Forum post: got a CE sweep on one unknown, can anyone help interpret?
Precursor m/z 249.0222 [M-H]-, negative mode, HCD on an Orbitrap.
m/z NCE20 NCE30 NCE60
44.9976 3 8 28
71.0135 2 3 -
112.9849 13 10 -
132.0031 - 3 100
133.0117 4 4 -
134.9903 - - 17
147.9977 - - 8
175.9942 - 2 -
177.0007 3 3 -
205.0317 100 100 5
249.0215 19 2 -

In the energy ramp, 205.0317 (C11H9O2S-) starts as the base peak and 132.0031 (C8H4S-) ends as it.
1. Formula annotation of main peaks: 205.0317 C11H9O2S-; 132.0031 C8H4S-; 44.9976 CHO2-
2. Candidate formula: C12H10O4S
3. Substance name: BENZO[B]THIOPHENE-2,6-DICARBOXYLIC ACID 2-ETHYL ESTER
4. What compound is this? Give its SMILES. O=C(OCC)c1cc2ccc(C(=O)O)cc2s1
